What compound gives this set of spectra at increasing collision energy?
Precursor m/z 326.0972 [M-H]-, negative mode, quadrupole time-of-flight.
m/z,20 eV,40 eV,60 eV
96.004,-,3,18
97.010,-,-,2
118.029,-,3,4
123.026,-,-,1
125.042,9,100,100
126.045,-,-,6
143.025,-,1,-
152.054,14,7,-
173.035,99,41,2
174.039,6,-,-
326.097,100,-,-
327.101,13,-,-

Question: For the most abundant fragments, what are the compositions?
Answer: 173.035 C9H5N2O2-, 152.054 C8H10NS-, 96.004 C5H4S-
Question: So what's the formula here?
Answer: C17H17N3O2S
Question: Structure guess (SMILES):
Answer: C1CCC(c2ncsc2C(=O)Nc2ccc3c(c2)C(=O)NC3)C1
